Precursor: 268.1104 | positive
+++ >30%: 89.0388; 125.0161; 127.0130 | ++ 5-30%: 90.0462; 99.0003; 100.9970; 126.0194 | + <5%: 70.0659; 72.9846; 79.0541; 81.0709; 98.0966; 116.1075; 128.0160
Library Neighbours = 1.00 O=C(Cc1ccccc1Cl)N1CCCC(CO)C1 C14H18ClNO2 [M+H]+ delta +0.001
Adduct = [M+H]+
Neutral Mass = 267.1026
Formula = C14H18ClNO2
Smiles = C(C(=O)N1CCCC(CO)C1)c1ccc(Cl)cc1
Instrument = Bruker timsTOF Pro 2
Collision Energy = 60 eV
Ccs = 160.5
